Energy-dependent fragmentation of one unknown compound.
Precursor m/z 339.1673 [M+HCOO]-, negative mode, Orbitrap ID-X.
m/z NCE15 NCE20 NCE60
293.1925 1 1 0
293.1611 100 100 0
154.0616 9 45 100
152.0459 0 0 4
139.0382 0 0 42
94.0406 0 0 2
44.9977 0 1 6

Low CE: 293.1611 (C14H21N4O3-) most intense. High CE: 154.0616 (C6H8N3O2-) most intense.
Formula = C14H22N4O3
Smiles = COC(=O)c1cc(NC(=O)NCC2(C(C)C)CC2)n(C)n1
